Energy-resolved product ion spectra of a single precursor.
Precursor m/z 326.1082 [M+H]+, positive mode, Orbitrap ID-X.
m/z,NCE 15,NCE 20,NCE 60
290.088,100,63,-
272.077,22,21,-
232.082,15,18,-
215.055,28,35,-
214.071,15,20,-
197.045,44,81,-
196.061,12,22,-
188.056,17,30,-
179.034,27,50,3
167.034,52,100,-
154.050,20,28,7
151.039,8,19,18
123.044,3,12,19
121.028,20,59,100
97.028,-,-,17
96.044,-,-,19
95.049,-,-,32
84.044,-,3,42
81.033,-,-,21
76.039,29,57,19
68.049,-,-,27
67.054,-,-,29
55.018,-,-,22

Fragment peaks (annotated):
290.088 C11H16NO8+; 272.077 C11H14NO7+; 232.082 C9H14NO6+; 215.055 C9H11O6+; 214.071 C9H12NO5+; 197.045 C9H9O5+; 196.061 C9H10NO4+; 188.056 C7H10NO5+
From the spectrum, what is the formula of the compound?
C11H19NO10
State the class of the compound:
Organic oxygen compounds > Organooxygen compounds > Carbohydrates and carbohydrate conjugates
Name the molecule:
3,5-Dideoxy-5-((Hydroxyacetyl)amino)-D-glycero-D-galacto-2-nonulosonic Acid
Top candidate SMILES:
O=C(CO)NC1C(O)CC(O)(C(=O)O)OC1C(O)C(O)CO
